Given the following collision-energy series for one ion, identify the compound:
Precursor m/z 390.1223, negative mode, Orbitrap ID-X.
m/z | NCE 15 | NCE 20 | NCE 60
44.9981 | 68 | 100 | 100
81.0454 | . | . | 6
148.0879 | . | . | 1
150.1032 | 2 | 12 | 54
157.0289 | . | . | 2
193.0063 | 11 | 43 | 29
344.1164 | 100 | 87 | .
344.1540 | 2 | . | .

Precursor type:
[M+HCOO]-
Determine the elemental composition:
C18H20ClN3O2
SMILES:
O=C(Cc1cc(Cl)cc2c1OCC2)N1CCCC(c2ccn[nH]2)C1
